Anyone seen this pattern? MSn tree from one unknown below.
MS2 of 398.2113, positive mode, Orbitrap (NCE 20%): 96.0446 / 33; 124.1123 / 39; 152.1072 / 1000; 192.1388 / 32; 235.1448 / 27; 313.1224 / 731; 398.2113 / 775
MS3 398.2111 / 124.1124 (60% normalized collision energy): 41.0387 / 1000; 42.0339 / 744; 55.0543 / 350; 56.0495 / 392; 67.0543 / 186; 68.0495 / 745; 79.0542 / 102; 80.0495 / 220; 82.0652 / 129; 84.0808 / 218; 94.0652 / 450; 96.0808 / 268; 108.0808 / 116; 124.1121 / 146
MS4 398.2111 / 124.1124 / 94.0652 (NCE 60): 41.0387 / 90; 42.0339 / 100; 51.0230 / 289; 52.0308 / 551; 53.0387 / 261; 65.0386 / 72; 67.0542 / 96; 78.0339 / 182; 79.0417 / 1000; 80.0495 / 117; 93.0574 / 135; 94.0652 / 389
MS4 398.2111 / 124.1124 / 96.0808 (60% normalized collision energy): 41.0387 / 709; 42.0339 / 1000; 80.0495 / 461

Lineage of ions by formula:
C19H32N3O4S+, minus C11H18N2O4S gives C8H14N+, minus C2H6 gives C6H8N+
C19H32N3O4S+, minus C11H18N2O4S gives C8H14N+, minus C2H4 gives C6H10N+
- How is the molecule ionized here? [M+H]+
- Deduce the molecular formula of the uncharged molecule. C19H31N3O4S
- Which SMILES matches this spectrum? CC(C)C1C(=O)N(S(C)(=O)=O)C2CCN(C(=O)C=CCN3CCCCC3)C12
